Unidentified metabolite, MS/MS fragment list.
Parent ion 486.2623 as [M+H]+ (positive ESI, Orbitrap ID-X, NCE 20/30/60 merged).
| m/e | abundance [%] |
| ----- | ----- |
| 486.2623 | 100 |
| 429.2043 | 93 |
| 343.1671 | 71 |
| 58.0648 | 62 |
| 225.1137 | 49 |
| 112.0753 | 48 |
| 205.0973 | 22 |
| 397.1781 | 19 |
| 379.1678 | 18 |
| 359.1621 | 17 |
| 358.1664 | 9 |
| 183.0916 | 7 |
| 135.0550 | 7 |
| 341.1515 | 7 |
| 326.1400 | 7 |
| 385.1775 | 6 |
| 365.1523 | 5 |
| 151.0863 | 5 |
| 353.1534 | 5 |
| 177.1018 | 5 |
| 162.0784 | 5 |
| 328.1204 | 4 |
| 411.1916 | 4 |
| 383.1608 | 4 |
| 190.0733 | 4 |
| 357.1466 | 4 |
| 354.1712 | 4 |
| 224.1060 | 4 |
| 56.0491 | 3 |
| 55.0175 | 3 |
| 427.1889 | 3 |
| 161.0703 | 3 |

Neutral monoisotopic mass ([M+H]+): 486.2623 - 1.0073 = 485.2550 Da
Of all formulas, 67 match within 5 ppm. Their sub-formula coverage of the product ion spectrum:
C23H42ClF2NO3S +1.7 ppm, 56%
C27H31N7O2 +2.3 ppm, 66%
C23H36FN3O7 +2.7 ppm, 62%
Going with C27H31N7O2 here - most fragments fit it, +2.3 ppm off, RDBE 16.
Candidate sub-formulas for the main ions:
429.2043 C24H25N6O2+, loss of C3H7N
343.1671 C20H19N6+, loss of C7H13NO2
225.1137 C13H13N4+, loss of C14H19N3O2
205.0973 C11H13N2O2+, loss of C16H19N5
58.0648 C3H8N+, loss of C24H24N6O2
For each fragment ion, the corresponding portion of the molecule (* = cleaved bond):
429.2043 *N(C)c1cc(OC)c(Nc2nccc(-c3cn(C)c4ccccc34)n2)cc1NC(=O)C=C
225.1137 *Nc1nccc(-c2cn(C)c3ccccc23)n1
205.0973 *c1cc(NC(=O)C=C)c(N(*)C)cc1OC
58.0648 *CCNC
Into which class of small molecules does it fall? Anilides
Answer: C27H31N7O2, n1ccc(-c2cn(C)c3ccccc23)nc1Nc1cc(NC(=O)C=C)c(N(C)CCNC)cc1OC
